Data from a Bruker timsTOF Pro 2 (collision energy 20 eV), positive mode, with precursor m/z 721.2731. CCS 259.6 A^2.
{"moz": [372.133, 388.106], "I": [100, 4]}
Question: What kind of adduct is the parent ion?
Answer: [2M+Na]+
Question: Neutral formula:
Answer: C20H19N3O3
